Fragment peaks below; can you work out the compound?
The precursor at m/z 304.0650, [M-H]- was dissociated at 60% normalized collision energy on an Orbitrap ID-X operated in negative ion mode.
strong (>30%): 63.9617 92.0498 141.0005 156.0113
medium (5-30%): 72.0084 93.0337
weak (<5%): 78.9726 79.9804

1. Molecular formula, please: C15H15NO4S
2. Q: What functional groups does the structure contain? carboxylic acid, sulfonamide, benzene ring
3. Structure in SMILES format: O=C(O)C(Cc1ccccc1)NS(=O)(=O)c1ccccc1
